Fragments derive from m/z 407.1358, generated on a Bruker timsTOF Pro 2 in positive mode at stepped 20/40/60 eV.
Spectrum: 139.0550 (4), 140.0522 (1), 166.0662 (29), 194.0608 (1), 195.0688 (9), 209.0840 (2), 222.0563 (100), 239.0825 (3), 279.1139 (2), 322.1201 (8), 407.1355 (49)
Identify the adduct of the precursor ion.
[M+H]+
Calculate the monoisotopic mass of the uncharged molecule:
406.1277
What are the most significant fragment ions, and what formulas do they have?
322.1201 C18H16N3O3+, 239.0825 C14H11N2O2+, 222.0563 C14H8NO2+, 166.0662 C12H8N+
Annotate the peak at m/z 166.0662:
C12H8N+
Which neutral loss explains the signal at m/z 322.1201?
C3H3NO2
Which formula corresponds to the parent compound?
C21H18N4O5
Calculate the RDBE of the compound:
15
Groups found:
amide; imide; urea; benzene ring
Structure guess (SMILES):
CN1C(=O)C(=O)N(CCCNC(=O)c2ccc3nc(-c4ccccc4)oc3c2)C1=O
Which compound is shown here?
N-[3-(3-methyl-2,4,5-trioxoimidazolidin-1-yl)propyl]-2-phenyl-1,3-benzoxazole-6-carboxamide
